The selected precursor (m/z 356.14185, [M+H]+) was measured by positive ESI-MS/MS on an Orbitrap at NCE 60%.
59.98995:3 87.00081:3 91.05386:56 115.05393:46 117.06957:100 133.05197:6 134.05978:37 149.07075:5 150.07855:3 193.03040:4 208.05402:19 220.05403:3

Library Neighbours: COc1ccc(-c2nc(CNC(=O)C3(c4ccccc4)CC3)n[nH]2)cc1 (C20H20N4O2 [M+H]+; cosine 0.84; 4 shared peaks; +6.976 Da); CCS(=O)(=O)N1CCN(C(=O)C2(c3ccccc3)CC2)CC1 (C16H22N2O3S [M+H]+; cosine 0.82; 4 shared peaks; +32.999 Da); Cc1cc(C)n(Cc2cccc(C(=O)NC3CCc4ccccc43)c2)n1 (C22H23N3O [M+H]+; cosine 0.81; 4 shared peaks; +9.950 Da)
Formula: C19H21N3O2S
Groups: methoxy; thioether; benzene ring
Smiles: COc1ccc(-c2nc(SCC(Cc3ccccc3)OC)n[nH]2)cc1
